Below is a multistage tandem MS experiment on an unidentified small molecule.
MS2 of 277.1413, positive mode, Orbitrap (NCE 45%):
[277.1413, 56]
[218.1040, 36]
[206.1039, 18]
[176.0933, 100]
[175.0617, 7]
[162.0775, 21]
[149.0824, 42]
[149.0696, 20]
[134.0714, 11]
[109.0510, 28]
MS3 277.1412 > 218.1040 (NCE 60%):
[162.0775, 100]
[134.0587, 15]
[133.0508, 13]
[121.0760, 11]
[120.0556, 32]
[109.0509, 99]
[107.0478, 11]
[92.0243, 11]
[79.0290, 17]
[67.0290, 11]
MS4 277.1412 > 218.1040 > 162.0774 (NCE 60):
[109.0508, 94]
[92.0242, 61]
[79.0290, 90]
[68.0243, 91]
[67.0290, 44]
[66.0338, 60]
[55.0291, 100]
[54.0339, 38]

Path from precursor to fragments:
C12H17N6O2+ -(C2H5NO)-> C10H12N5O+ -(C3H4O)-> C7H8N5+
{"adduct": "[M+H]+", "formula": "C12H16N6O2", "smiles": "CNC(=O)C1CN(c2cc(C)nc3ncnn23)CCO1"}
